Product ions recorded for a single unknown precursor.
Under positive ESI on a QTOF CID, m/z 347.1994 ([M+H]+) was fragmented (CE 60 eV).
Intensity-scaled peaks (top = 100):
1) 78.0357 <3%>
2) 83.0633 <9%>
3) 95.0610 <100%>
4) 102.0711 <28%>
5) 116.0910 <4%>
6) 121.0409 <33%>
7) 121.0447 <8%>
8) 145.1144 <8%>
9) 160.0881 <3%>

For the [M+H]+ case the neutral comes to 347.1994 - 1.0073 = 346.1921 Da.
37 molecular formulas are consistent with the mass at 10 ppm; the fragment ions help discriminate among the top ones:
C17H23FN6O +1.1 ppm, 93%
C14H24F2N6O2 -2.2 ppm, 93%
C15H28FN4O2P -3.7 ppm, 93%
The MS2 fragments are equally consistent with C17H23FN6O and with C14H24F2N6O2; C17H23FN6O is the formula (+1.1 ppm, RDBE 9).
Annotated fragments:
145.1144 C7H14FN2+, loss of C10H10N4O
121.0409 C6H5N2O+, loss of C11H19FN4
102.0711 C5H9FN+, loss of C12H15N5O
Cleavage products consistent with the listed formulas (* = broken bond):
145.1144 *CN1CC(F)CC1CN(*)C
121.0409 *C(=O)Nc1cccnc1
Everything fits CN(CC1CC(F)CN1Cc1nccn1C)C(=O)Nc1cccnc1, a C17H23FN6O molecule.
